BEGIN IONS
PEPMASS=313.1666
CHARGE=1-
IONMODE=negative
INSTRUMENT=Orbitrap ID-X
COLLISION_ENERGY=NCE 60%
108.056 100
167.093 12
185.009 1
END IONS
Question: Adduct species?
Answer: [M-H]-
Question: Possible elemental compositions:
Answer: C13H27FO7 (-0.7 ppm), C14H26ClF3N2 (+0.7 ppm), C9H26N6O4S (+0.8 ppm), C17H22N4O2 (-1.3 ppm), C16H26O6 (+3.0 ppm); 16 CHNOPSFCl formulas within 5 ppm
Question: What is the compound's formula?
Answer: C17H22N4O2
Question: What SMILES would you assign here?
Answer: Cc1nc(C2COCC2NC(=O)Cc2ccc(C)c(C)c2)n[nH]1
